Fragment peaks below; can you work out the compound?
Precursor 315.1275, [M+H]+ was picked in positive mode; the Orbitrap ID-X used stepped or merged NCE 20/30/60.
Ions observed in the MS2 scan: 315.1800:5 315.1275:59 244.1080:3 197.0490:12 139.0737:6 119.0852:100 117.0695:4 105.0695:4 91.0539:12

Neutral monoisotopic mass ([M+H]+): 315.1275 - 1.0073 = 314.1202 Da
Tolerance 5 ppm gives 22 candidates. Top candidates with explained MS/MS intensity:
C16H24ClO2P -0.1 ppm, 94%
C16H18N4OS +0.3 ppm, 98%
C17H24Cl2O -0.6 ppm, 94%
C14H20FN2O3P +2.1 ppm, 96%
C13H19FN4O2S -3.3 ppm, 98%
Coverage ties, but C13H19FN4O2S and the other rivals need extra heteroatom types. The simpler C16H18N4OS is right (+0.3 ppm; RDBE 10).
Observed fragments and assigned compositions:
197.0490 C7H9N4OS+, loss of C9H10
119.0852 C9H11+, loss of C7H8N4OS
117.0695 C9H9+, loss of C7H10N4OS
105.0695 C8H9+, loss of C8H10N4OS
91.0539 C7H7+, loss of C9H12N4OS; benzyl/tropylium
Annotation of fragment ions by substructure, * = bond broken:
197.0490 *Sc1n[nH]c2nc(=O)c(C)c(C)n12
119.0852 *Cc1cc(C)ccc1C
117.0695 *Cc1cc(C)ccc1C
105.0695 *c1cc(C)ccc1C
In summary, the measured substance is Cc1ccc(C)c(CSc2n[nH]c3nc(=O)c(C)c(C)n23)c1, of composition C16H18N4OS.
